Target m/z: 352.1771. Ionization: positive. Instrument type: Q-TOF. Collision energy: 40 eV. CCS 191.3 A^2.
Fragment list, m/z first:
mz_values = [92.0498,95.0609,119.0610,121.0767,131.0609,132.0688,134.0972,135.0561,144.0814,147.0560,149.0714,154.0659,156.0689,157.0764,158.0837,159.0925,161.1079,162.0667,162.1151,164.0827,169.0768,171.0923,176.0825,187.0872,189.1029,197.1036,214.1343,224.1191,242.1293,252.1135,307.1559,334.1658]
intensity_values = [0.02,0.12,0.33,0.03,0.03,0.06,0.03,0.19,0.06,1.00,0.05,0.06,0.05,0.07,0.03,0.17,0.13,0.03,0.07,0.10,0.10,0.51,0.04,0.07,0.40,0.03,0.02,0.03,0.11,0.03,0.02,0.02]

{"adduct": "[M+H]+", "formula": "C19H21N5O2", "rdbe": "12", "groups": "amide; aniline nitrogen; benzene ring; pyrrolidine; pyrazole", "smiles": "Cc1cnn(Cc2cc(C(=O)Nc3ccccc3N3CCCC3)no2)c1"}
